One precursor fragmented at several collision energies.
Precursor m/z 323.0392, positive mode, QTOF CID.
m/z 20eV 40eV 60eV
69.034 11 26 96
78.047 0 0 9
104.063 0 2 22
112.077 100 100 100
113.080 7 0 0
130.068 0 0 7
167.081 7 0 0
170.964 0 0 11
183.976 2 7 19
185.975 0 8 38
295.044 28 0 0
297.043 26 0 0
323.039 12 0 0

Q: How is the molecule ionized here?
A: [M+H]+
Q: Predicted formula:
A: C14H15BrN2O2
Q: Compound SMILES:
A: O=C1NCCN(C(=O)C2CC2)C1c1ccccc1Br
